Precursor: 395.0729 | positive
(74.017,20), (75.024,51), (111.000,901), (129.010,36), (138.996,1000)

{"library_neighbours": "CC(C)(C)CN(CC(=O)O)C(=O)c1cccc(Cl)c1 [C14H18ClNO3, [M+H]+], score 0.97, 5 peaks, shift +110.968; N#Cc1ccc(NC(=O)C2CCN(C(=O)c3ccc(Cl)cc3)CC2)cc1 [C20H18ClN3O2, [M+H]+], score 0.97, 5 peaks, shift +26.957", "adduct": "[M+H]+", "candidate_formulas": "C19H17Cl2FN2O2 (+1.3 ppm), C19H12FN4O3P (+6.4 ppm), C11H16FN6O5PS (+8.0 ppm); 220 CHNOPSFCl formulas within 10 ppm", "formula": "C19H17Cl2FN2O2", "fragments": "111.000 C6H4Cl+", "groups": "amide, benzene ring, piperidine, aryl fluoride, aryl chloride", "name": "N-(3-chloro-4-fluorophenyl)-1-(4-chlorobenzoyl)piperidine-4-carboxamide", "smiles": "c1(C(=O)N2CCC(C(=O)Nc3ccc(F)c(Cl)c3)CC2)ccc(Cl)cc1", "instrument": "Bruker timsTOF Pro 2", "collision_energy": "60 eV", "ccs": "195.1"}
